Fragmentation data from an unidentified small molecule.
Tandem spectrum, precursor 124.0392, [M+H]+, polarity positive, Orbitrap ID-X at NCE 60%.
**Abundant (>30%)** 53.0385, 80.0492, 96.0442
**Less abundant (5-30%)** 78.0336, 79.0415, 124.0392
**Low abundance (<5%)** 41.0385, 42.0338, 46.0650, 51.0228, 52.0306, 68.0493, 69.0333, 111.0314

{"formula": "C6H5NO2", "name": "Isonicotinic acid", "smiles": "O=C(O)c1ccncc1", "main_family": "Brassicaceae"}
